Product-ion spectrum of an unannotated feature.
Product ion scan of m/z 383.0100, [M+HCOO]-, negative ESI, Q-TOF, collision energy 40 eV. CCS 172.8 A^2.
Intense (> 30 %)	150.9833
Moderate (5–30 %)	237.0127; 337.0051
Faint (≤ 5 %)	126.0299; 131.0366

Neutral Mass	338.0119
Precursor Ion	C11H10F3N4O4S2-
Fragments	337.0051 C10H8F3N4O2S2-, 150.9833 C5H2F3S-
Neutral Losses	CH2O2 (formic acid from the adduct) to 337.0051
Formula	C10H9F3N4O2S2
Rdbe	7
Groups	sulfonamide; thiophene; trifluoromethyl
Name	7-{[5-(trifluoromethyl)thiophen-2-yl]sulfonyl}-5H,6H,7H,8H-[1,2,4]triazolo[4,3-a]pyrazine
Smiles	FC(F)(F)c1ccc(S(=O)(=O)N2CCn3cnnc3C2)s1
